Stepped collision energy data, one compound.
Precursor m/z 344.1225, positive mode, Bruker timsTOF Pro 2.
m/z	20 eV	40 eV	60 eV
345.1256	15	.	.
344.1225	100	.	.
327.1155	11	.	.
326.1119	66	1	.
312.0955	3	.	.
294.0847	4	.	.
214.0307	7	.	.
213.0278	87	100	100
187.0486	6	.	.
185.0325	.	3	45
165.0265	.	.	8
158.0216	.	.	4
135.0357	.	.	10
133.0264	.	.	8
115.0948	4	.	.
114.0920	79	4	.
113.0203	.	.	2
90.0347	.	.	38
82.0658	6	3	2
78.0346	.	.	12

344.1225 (C15H17F3N3O3+) is most intense at low collision energy but is overtaken by 213.0278 (C9H4F3N2O+) at high collision energy.
PRECURSOR_TYPE: [M+H]+
Exercise: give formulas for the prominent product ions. 326.1119 C15H15F3N3O2+; 213.0278 C9H4F3N2O+; 185.0325 C8H4F3N2+; 114.0920 C6H12NO+
What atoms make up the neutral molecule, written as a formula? C15H16F3N3O3
Assigned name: [(2S,4S)-4-methoxy-1-[3-(trifluoromethyl)imidazo[1,5-a]pyridine-1-carbonyl]pyrrolidin-2-yl]methanol
Annotated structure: COC1CC(CO)N(C(=O)c2nc(C(F)(F)F)n3ccccc23)C1
